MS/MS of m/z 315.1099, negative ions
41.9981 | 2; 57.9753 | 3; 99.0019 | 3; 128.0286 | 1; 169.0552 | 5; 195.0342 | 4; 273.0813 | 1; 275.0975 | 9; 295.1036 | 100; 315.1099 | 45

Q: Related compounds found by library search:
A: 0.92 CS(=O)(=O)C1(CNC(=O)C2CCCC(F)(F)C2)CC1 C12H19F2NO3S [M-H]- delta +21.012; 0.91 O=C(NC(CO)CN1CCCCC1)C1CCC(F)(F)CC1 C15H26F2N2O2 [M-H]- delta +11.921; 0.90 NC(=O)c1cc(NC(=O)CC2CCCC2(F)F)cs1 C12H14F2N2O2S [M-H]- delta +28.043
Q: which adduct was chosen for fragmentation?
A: [M-H]-
Q: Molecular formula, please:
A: C13H18F2N4OS
Q: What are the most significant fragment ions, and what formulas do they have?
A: 295.1036 C13H16FN4OS-, 275.0975 C13H15N4OS-, 195.0342 C7H7N4OS-, 169.0552 C6H9N4S-
Q: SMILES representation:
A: Cc1nnc(N2CC(NC(=O)C3CCC(F)(F)CC3)C2)s1
Q: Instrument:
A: Orbitrap ID-X
Q: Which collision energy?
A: NCE 20%
